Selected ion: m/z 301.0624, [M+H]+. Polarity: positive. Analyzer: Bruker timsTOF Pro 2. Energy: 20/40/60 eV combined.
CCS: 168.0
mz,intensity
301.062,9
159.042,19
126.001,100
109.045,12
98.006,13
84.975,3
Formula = C13H11F3N2OS
Groups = amide, benzene ring, thiazole, trifluoromethyl
Smiles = FC(F)(F)C(NC(=O)c1csc(C)n1)c1ccccc1
